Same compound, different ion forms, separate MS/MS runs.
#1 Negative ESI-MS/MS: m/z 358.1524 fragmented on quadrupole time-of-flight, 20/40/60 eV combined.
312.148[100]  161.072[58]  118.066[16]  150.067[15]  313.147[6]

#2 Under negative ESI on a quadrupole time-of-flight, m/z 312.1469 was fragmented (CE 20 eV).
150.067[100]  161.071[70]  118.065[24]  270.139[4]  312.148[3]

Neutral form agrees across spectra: 313.1542 from 358.1524 as [M+HCOO]-; 313.1542 from 312.1469 as [M-H]-.
Which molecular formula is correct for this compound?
C16H19N5O2
MS2 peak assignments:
from the [M+HCOO]- precursor, 312.148 C16H18N5O2-; 161.072 C9H9N2O-; 150.067 C7H8N3O-; 118.066 C8H8N-
Top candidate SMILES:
CC(NC(=O)NCc1ccccn1)c1ccc(NC(N)=O)cc1
Name:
1-{1-[4-(carbamoylamino)phenyl]ethyl}-3-[(pyridin-2-yl)methyl]urea
